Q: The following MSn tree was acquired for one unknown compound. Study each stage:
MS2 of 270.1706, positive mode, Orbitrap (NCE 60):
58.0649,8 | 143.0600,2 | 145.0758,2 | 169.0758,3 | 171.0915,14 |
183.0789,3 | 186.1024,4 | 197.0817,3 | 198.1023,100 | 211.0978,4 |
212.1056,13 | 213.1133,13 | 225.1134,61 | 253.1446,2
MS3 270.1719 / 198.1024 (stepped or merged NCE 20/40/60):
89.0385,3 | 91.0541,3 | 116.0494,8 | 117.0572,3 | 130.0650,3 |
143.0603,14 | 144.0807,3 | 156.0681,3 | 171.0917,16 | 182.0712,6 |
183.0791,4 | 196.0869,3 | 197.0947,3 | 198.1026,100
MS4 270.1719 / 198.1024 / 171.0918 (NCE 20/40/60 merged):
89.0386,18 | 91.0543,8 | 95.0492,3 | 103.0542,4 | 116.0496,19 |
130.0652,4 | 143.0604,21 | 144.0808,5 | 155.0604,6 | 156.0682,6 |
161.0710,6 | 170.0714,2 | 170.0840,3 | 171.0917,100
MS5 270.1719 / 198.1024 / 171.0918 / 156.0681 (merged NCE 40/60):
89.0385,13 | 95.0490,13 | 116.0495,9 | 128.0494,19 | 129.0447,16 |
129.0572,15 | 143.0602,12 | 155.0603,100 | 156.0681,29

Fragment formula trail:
C15H20N5+, minus C3H8N2 gives C12H12N3+, minus CHN gives C11H11N2+, minus CH3 gives C10H8N2+
{"adduct": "[M+H]+", "formula": "C15H19N5", "smiles": "c1cc2nc(NCCCN)c3ncc(C)n3c2cc1C"}
